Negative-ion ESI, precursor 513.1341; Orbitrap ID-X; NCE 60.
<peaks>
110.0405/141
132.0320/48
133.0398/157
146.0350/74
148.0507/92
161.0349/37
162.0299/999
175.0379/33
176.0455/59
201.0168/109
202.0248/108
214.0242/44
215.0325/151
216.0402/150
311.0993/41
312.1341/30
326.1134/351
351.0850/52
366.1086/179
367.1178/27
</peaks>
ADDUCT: [M+Cl]-
FORMULA: C25H23FN4O5
GROUPS: amide; methoxy; benzene ring; pyridine; pyrimidine; aryl fluoride
SMILES: O(C)c1ccc(CCn2c(=O)c3ncccc3n(CC(=O)Nc3ccc(F)cc3)c2=O)cc1OC
